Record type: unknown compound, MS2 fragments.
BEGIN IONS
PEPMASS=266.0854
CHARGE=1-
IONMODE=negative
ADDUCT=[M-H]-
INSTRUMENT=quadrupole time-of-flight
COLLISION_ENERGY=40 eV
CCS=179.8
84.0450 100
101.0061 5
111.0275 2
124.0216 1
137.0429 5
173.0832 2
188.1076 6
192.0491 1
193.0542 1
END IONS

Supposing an [M-H]- ion, M works out to 266.0854 + 1.0073 = 267.0927 Da.
Only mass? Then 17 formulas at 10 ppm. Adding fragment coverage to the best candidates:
C13H17NO3S -0.9 ppm, 99%
C7H18N5O2PS +3.0 ppm, 100%
C10H18FNO4S -5.2 ppm, 99%
C9H16F2N3O2P -8.0 ppm, 100%
Result: C13H17NO3S (-0.9 ppm, RDBE 6). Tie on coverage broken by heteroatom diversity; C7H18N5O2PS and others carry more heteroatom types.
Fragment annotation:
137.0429 C8H9S-, loss of C5H7NO3
84.0450 C4H6NO-, loss of C9H10O2S
Matched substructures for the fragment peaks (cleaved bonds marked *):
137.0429 *C(C)c1cc(C)sc1C
84.0450 *NC(=O)C1(*)CC1
Pretty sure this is 1-{[1-(2,5-dimethylthiophen-3-yl)ethyl]carbamoyl}cyclopropane-1-carboxylic acid, C13H17NO3S, SMILES Cc1cc(C(C)NC(=O)C2(C(=O)O)CC2)c(C)s1.
